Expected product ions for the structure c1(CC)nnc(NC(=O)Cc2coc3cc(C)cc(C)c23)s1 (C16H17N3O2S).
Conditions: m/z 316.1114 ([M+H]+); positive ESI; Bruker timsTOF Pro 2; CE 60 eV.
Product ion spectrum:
strong (>30%): 91.0549 100.9807 113.0174 115.0548 116.0626 156.0235 159.0810
medium (5-30%): 69.0089 75.0017 84.9859 85.9698 88.0219 129.0700 130.0440 131.0861 140.9994
Ion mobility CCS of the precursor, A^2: 176.7
